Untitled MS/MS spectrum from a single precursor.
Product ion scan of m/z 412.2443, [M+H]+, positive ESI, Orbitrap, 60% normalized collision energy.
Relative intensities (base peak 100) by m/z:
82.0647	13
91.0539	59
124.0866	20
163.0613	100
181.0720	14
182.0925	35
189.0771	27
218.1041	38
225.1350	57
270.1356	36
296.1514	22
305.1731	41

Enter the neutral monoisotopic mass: 411.2383. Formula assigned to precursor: C21H30N7O2+. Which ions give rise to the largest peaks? 218.1041 C10H12N5O+; 189.0771 C9H9N4O+; 163.0613 C7H7N4O+; 124.0866 C6H10N3+; 91.0539 C7H7+; 82.0647 C5H8N+. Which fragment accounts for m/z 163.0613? C7H7N4O+. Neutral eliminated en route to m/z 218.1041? C11H18N2O. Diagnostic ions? 91.0539 = benzyl/tropylium. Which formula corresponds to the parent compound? C21H29N7O2. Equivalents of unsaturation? 11. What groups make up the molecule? amide, tertiary amine, aniline nitrogen, benzene ring, piperazine, pyrimidine. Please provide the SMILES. CC(C)NC(=O)CN1CCN(c2ncc(C(=O)NCc3ccccc3)c(N)n2)CC1. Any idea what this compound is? 4-AMINO-N-BENZYL-2-(4-{[(PROPAN-2-YL)CARBAMOYL]METHYL}PIPERAZIN-1-YL)PYRIMIDINE-5-CARBOXAMIDE.
